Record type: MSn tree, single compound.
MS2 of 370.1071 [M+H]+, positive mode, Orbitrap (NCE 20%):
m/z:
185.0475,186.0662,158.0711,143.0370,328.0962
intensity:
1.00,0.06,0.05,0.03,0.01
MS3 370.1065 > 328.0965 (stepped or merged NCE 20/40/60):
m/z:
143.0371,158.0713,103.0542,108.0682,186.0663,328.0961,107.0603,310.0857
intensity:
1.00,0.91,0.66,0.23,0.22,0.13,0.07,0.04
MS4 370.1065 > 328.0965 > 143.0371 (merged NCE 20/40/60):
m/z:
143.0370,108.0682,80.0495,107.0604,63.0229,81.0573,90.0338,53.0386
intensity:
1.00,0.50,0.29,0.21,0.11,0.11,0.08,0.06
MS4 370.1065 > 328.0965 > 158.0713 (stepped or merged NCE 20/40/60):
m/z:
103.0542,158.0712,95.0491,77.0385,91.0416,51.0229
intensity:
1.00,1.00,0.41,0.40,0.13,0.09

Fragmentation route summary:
C18H17ClN5O2+ -(C2H2O)-> C16H15ClN5O+ -(C10H7N3O)-> C6H8ClN2+
C18H17ClN5O2+ -(C2H2O)-> C16H15ClN5O+ -(C7H7ClN2O)-> C9H8N3+
Q: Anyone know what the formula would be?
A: C18H16ClN5O2
Q: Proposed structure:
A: O=C(C)Nc1cc(NC(=O)Cc2cnn(-c3ccccc3)n2)ccc1Cl
